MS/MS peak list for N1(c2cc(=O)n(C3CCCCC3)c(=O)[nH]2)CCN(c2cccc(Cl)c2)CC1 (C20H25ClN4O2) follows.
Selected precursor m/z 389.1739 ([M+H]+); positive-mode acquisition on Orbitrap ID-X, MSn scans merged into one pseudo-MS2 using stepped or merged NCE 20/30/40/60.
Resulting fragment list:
         mass    norm. int.
===========================
     307.0959           100
     154.0610            85
     180.0769            59
     154.0418            53
     119.0729            44
     118.0651            35
     111.0553            32
      70.0287            18
     137.0709            15
     389.1738            13
     109.0760            11
      70.0651            10
      44.0495             8
      42.0339             6
      68.0131             6
      91.0542             6
     138.0105             5
     197.0841             5
      96.0443             5
     195.0684             4
